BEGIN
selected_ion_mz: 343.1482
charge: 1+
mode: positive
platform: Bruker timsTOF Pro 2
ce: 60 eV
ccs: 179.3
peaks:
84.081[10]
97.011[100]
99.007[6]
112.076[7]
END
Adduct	[M+H]+
Formula	C19H22N2O2S
Smiles	CC(=O)N1CCC(C(=O)N(Cc2ccsc2)c2ccccc2)CC1
